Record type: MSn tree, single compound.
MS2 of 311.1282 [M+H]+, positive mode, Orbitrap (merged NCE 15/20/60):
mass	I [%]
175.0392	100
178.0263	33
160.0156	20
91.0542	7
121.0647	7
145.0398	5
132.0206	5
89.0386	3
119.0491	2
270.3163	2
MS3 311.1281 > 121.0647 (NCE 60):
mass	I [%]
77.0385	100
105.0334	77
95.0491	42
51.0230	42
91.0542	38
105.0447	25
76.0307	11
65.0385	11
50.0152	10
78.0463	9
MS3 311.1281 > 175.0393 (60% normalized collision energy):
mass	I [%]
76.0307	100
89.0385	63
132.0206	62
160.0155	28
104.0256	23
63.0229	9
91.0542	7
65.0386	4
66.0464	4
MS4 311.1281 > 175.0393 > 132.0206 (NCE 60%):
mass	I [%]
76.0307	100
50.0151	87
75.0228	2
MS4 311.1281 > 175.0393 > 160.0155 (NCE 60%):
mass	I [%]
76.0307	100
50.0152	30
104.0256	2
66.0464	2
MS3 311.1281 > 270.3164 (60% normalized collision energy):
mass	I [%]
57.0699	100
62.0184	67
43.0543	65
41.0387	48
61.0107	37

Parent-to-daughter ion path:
C19H19O4+ -(C11H10O3)-> C8H9O+
C19H19O4+ -(C9H12O)-> C10H7O3+ -(C2H3O)-> C8H4O2+
C19H19O4+ -(C9H12O)-> C10H7O3+ -(CH3)-> C9H4O3+
formula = C19H18O4
class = Benzene and substituted derivatives / Butyrophenones
np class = Shikimates and Phenylpropanoids; Flavonoids
name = Ovalitenin B
smiles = COc1c(C(=O)CC(OC)c2ccccc2)ccc2occc12
